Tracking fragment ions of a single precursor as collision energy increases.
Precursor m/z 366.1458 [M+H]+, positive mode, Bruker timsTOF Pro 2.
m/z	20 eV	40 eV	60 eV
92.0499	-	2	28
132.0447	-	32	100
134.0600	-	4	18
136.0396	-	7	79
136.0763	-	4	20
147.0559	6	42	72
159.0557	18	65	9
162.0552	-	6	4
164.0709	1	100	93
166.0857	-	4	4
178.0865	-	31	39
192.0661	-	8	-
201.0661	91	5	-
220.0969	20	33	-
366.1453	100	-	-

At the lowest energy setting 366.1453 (C20H20N3O4+) is the base peak; at the highest, 132.0447 (C8H6NO+) is.
Question: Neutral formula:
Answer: C20H19N3O4
Question: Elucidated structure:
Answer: O=C(CCn1ncc(=O)c2ccccc21)Nc1ccc2c(c1)OCCCO2
